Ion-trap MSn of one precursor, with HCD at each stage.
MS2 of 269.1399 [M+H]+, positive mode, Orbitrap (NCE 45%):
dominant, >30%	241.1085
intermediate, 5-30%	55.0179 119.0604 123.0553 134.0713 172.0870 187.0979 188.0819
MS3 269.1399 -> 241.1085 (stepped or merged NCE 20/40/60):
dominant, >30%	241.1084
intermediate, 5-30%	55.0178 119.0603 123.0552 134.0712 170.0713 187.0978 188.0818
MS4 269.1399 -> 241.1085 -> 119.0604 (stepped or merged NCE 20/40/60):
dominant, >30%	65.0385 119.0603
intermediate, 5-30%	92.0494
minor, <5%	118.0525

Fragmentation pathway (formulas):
C15H17N4O+ -(C2H4)-> C13H13N4O+ -(C6H6N2O)-> C7H7N2+
Neutral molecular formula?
C15H16N4O
Inferred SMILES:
c1ccc2c(c1)ncn2CCc1noc(C2CCC2)n1
